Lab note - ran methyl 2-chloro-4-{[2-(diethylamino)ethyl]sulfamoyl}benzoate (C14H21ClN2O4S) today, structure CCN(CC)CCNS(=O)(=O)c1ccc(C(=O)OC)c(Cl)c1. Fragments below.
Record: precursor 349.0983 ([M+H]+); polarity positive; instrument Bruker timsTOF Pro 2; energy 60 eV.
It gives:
- dominant: 108.984 136.980 152.974 153.982
- intermediate: 86.097 100.113 119.013 125.987 169.006
- minor: 72.081 77.039 91.018 111.000
